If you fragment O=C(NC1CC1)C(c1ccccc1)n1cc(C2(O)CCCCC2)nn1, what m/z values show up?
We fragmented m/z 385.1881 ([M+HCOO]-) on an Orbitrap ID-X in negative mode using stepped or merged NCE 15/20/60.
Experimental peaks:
strong (>30%): 256.1448 [C15H18N3O-] 339.1820 [C19H23N4O2-]
medium (5-30%): 44.9977 97.0655 [C6H9O-] 120.0815 [C8H10N-] 122.0970 210.1283 228.1387
weak (<5%): 95.0498 102.0346 [C7H4N-] 107.0498 123.0812
